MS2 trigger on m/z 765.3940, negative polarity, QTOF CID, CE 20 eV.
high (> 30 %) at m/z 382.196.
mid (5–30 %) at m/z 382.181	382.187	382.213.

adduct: [2M-H]-
formula: C22H26FN3O2
rdbe: 11
